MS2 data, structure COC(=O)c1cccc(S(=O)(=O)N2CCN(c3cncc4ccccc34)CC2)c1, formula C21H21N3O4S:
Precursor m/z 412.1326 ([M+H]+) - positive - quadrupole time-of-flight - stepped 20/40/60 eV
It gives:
- +++ [above 30% of base peak]: 171.0922 [C11H11N2+] 412.1338 [C21H22N3O4S+]
- ++ [5-30%]: 143.0731 156.0729 157.0763 [C10H9N2+] 212.1186 [C13H14N3+] 213.1259
- + [below 5%]: 129.0575 [C9H7N+] 130.0646 [C9H8N+] 169.0769 [C11H9N2+] 170.0840 210.1030 [C13H12N3+]
